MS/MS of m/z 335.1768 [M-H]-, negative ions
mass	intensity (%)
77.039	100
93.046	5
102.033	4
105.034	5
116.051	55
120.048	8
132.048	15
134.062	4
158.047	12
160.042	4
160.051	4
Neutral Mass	336.1838
Candidate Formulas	C21H24N2O2 (+0.9 ppm), C14H24N8S (-1.2 ppm), C15H26F2N2O4 (-5.9 ppm); 32 CHNOPSFCl formulas within 10 ppm
Formula	C21H24N2O2
Fragments	158.047 C9H6N2O-; 116.051 C8H6N-; 77.039 C6H5-
Smiles	O=C(CNC(=O)c1ccccc1)NC1CCC(c2ccccc2)CC1
Instrument	Bruker timsTOF Pro 2
Collision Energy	60 eV
Ccs	194.4
